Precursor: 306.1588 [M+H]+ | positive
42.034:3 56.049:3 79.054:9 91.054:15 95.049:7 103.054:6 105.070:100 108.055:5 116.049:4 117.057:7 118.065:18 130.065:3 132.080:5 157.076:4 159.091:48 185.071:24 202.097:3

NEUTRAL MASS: 305.1528
FORMULA: C19H19N3O
SMILES: Cc1cc(C(=O)NC(C)c2ccccc2)n(-c2ccccc2)n1
INSTRUMENT: Orbitrap ID-X
COLLISION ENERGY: NCE 60%
